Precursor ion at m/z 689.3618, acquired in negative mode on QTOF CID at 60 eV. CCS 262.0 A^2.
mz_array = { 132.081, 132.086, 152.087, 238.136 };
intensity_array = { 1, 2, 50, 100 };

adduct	[2M-H]-
formula	C19H24FN3O2
fragments	238.136 C12H17FN3O-; 152.087 C9H11FN-
rdbe	9
name	3-({4-[(dimethylamino)methyl]-3-fluorophenyl}methyl)-1-[(4-hydroxyphenyl)methyl]-1-methylurea
smiles	c1(CNC(=O)N(C)Cc2ccc(O)cc2)ccc(CN(C)C)c(F)c1
